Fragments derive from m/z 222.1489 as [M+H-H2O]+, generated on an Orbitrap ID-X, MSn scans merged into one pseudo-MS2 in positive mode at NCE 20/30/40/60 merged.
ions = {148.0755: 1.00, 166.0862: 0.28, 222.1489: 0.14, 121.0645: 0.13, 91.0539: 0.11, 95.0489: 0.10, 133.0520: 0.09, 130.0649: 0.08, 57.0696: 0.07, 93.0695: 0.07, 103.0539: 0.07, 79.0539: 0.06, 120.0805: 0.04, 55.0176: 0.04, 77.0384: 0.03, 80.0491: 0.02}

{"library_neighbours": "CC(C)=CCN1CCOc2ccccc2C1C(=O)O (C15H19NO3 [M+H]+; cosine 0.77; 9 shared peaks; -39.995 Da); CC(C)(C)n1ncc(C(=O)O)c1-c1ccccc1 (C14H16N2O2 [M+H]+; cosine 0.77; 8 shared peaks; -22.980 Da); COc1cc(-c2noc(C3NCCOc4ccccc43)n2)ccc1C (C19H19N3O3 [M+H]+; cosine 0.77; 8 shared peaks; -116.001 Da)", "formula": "C13H21NO3", "precursor_ion": "C13H20NO2+", "fragments": "166.0862 C9H12NO2+, 148.0755 C9H10NO+, 121.0645 C8H9O+, 95.0489 C6H7O+, 91.0539 C7H7+", "neutral_losses": "C4H8 (butene) to 166.0862", "diagnostic_ions": "91.0539 = benzyl/tropylium; 57.0696 = butyl cation", "class": "Benzenoids > Benzene and substituted derivatives > Benzyl alcohols", "smiles": "CC(C)(C)NCC(O)c1ccc(O)c(CO)c1", "name": "Salbutamol"}
